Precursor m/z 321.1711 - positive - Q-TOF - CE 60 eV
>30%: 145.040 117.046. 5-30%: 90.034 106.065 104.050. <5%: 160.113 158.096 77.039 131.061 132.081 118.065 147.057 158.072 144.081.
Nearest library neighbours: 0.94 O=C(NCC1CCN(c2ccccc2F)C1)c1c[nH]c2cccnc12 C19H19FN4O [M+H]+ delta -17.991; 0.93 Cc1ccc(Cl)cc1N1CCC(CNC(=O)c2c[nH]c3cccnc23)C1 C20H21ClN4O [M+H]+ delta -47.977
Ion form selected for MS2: [M+H]+
What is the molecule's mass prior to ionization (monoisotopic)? 320.1637
State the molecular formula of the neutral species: C19H20N4O
Formula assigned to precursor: C19H21N4O+
Major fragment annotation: 145.040 C8H5N2O+; 117.046 C7H5N2+; 90.034 C6H4N+
What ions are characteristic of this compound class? 77.039 = phenyl
Unsaturation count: 12
Elucidated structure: c1ccccc1N1CCC(CNC(=O)c2c[nH]c3cccnc23)C1
